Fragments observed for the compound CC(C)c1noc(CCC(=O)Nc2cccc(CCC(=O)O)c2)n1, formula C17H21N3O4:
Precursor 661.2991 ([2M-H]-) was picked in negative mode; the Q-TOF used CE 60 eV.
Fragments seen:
INTENSE, 30-100%: 164.0718 [C9H10NO2-], 218.0823 [C12H12NO3-], 330.1452 [C17H20N3O4-]
MODERATE, 5-30%: 96.0089, 120.0817 [C8H10N-], 165.0671 [C8H9N2O2-], 174.0928 [C11H12NO-], 246.0763
FAINT, 0-5%: 95.0251 [C4H3N2O-], 98.0242, 118.0656 [C8H8N-], 176.0719 [C10H10NO2-], 190.0517 [C10H8NO3-], 200.0722 [C12H10NO2-], 202.0859 [C12H12NO2-], 243.0787, 284.1399 [C16H18N3O2-], 286.1552 [C16H20N3O2-]
